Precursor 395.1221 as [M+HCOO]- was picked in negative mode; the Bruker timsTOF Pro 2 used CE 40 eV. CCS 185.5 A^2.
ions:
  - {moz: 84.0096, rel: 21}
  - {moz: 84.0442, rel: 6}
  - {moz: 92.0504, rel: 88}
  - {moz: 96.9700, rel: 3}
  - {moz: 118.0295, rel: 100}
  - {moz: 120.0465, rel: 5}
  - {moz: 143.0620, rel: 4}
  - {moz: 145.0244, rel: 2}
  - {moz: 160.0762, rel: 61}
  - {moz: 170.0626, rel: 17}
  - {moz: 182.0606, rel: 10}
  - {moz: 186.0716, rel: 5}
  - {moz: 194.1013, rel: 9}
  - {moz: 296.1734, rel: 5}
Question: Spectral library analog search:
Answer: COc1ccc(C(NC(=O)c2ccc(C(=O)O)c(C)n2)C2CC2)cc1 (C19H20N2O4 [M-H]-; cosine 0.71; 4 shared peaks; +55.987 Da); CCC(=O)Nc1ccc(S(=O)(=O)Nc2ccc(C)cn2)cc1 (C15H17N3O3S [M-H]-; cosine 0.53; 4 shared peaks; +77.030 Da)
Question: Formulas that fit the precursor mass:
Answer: C18H17F3N2O2 (-0.9 ppm), C14H23ClN2O6 (-1.6 ppm), C13H26ClF2O4P (+3.9 ppm), C17H23N2O2PS (+6.0 ppm), C14H22O10 (+7.4 ppm); 87 CHNOPSFCl formulas within 10 ppm
Question: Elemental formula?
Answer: C18H17F3N2O2
Question: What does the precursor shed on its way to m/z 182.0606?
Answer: C7H10F3NO3
Question: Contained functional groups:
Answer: amide; alcohol; benzene ring; pyridine; pyrrolidine; trifluoromethyl
Question: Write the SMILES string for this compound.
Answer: O=C(Cc1ccncc1)N1CC(O)CC1c1ccccc1C(F)(F)F
